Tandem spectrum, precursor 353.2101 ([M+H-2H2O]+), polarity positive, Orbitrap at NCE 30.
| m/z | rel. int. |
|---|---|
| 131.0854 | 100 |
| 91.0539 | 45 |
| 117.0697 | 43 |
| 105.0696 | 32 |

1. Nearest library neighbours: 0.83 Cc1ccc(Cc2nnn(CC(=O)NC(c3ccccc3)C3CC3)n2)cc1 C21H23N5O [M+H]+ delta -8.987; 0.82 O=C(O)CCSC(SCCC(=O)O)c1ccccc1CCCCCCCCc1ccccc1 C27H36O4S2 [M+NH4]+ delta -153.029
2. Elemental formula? C23H32O5
3. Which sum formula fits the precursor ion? C23H29O3+
4. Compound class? Lipids and lipid-like molecules > Fatty Acyls
5. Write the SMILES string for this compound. O=C(O)CCCC=CCC1C(O)CC(O)C1C=CC(O)CCc1ccccc1
6. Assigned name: Bimatoprost Acid
